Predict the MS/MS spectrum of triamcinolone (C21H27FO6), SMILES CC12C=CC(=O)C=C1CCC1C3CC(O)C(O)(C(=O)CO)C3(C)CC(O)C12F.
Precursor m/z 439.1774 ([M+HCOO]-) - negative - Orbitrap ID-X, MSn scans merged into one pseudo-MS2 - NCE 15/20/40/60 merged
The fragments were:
Medium: 121.0653, 277.0857, 292.1093, 310.1197, 325.1430
Strong: 345.1491, 363.1593, 393.1701
